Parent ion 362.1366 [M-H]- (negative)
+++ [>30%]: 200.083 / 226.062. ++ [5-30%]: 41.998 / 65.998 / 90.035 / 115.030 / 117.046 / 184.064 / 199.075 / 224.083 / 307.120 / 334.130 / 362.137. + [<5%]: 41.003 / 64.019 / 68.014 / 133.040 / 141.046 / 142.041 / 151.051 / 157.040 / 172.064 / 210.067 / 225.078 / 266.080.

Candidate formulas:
C10H18F5N7O2 (-0.9 ppm), C18H17N7O2 (-1.4 ppm), C17H21N3O6 (+2.3 ppm), C11H23F2N3O8 (-4.0 ppm), C14H26Cl2F3N3 (-4.7 ppm); 43 CHNOPSFCl formulas within 5 ppm
Candidate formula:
C18H17N7O2
Formula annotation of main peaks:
226.062 C12H8N3O2-; 200.083 C11H10N3O-; 184.064 C11H8N2O-; 90.035 C6H4N-; 41.998 CNO-
Lost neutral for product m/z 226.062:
C6H8N4
RDBE:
14
List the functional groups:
amide, nitrile, benzene ring, pyrimidine
Predicted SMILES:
Cc1cc(=O)[nH]c(-c2cccc(NC(=O)c3cn(CCCC#N)nn3)c2)n1
Instrument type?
Orbitrap ID-X, MSn scans merged into one pseudo-MS2
CE:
merged NCE 20/30/40/60
